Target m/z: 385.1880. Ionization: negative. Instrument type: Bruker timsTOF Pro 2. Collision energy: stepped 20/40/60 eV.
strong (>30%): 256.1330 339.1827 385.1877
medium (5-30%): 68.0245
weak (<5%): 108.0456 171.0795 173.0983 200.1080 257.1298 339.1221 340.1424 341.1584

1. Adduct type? [M+HCOO]-
2. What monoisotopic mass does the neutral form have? 340.1899
3. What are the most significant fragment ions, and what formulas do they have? 339.1827 C19H23N4O2-, 256.1330 C16H18NO2-, 200.1080 C13H14NO-, 108.0456 C6H6NO-, 68.0245 C2H2N3-
4. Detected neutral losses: CH2O2 (formic acid from the adduct) to 339.1827
5. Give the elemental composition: C19H24N4O2
6. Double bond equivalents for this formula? 10
7. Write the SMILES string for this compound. O=C(N1CCC(O)(Cn2ccnn2)C1)C1(Cc2ccccc2)CCC1
8. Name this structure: 1-(1-benzylcyclobutanecarbonyl)-3-[(1H-1,2,3-triazol-1-yl)methyl]pyrrolidin-3-ol
